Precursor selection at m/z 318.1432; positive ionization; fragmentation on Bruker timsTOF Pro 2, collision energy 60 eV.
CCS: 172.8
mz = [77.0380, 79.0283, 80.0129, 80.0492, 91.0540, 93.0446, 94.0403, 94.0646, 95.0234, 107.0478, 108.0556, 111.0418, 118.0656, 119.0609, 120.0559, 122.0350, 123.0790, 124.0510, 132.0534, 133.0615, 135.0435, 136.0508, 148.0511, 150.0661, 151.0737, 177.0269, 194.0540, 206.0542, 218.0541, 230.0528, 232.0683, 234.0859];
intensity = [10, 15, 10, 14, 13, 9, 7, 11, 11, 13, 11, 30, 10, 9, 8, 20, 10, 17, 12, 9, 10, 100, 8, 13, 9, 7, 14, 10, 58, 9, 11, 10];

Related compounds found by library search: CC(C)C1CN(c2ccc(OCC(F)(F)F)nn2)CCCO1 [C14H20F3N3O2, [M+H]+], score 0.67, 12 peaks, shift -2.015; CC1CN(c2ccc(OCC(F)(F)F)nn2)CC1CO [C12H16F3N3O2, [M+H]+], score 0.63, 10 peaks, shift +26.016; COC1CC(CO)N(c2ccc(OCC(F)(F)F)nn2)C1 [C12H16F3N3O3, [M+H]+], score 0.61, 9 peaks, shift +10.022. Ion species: [M+H]+. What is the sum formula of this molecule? C14H18F3N3O2. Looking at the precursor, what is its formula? C14H19F3N3O2+. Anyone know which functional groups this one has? morpholine, trifluoromethyl. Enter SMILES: CC1CN(c2ccc(OCC(F)(F)F)nn2)CC(C2CC2)O1. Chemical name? 2-cyclopropyl-6-methyl-4-[6-(2,2,2-trifluoroethoxy)pyridazin-3-yl]morpholine.
